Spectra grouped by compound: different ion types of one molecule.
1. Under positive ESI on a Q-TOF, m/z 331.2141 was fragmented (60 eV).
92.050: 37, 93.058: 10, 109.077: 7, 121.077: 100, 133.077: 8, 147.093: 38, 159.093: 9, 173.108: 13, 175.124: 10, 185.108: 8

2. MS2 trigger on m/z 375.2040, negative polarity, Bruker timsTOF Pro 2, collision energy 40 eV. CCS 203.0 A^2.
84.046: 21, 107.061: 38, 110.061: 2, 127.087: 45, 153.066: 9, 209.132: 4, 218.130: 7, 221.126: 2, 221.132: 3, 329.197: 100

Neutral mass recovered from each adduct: 330.2068 from 331.2141 as [M+H]+; 330.2058 from 375.2040 as [M+HCOO]-.
Which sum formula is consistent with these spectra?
C18H26N4O2
Formula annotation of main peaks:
from the [M+H]+ precursor, 173.108 C11H13N2+; 147.093 C9H11N2+; 121.077 C7H9N2+; 93.058 C6H7N+; 92.050 C6H6N+
Which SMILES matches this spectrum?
Cc1ccc(N2CCC(C(=O)NCCNC(=O)C3CC3)CC2)nc1
